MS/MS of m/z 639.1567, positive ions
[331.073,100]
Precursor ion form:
[2M+Na]+
Molecule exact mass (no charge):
308.0831
Molecular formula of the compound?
C14H16N2O4S
Instrument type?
Bruker timsTOF Pro 2
Collision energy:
20 eV
Collision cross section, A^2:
236.7
